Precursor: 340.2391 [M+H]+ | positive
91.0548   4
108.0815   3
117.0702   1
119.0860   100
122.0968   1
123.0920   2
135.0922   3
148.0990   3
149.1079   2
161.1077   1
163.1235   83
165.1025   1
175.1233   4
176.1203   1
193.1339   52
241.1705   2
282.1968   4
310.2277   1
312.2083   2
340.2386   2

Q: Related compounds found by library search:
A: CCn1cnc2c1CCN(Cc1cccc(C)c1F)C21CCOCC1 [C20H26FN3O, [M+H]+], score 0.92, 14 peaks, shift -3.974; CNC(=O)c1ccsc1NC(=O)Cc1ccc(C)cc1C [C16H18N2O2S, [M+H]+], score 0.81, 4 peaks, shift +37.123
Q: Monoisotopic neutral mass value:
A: 339.2311
Q: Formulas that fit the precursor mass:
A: C21H29N3O (+2.2 ppm), C19H34NO2P (-2.6 ppm), C16H35FNO3P (-6.0 ppm), C10H29N9O4 (-7.2 ppm), C14H34N3O4P (+9.2 ppm); 17 CHNOPSFCl formulas within 10 ppm
Q: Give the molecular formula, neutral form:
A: C21H29N3O
Q: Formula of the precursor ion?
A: C21H30N3O+
Q: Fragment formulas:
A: 193.1339 C11H17N2O+; 163.1235 C10H15N2+; 119.0860 C9H11+
Q: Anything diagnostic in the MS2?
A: 91.0548 = benzyl/tropylium
Q: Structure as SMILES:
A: C1COCCC12c1ncn(CC)c1CCN2Cc1cc(C)ccc1C
Q: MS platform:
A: Bruker timsTOF Pro 2
Q: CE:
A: 40 eV
Q: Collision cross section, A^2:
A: 184.8
